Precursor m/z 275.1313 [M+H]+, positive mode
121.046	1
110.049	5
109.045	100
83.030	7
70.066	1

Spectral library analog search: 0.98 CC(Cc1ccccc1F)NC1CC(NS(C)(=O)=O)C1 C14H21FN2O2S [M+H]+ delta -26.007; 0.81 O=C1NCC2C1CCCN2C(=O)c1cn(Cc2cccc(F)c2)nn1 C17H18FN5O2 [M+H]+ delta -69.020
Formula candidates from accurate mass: C12H20FN2O2P (-2.3 ppm), C14H15FN4O (+3.8 ppm), C14H18N4S (-4.4 ppm), C17H14N4 (+7.9 ppm), C7H12F2N10 (+9.4 ppm); 20 CHNOPSFCl formulas within 10 ppm
Which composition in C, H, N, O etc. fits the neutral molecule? C14H15FN4O
Going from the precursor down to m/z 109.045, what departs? C7H10N4O
Give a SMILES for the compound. O=C(Cn1ccnn1)N(Cc1ccc(F)cc1)C1CC1
Library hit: N-cyclopropyl-N-[(4-fluorophenyl)methyl]-2-(1H-1,2,3-triazol-1-yl)acetamide
Instrument: Bruker timsTOF Pro 2
Energy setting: 40 eV
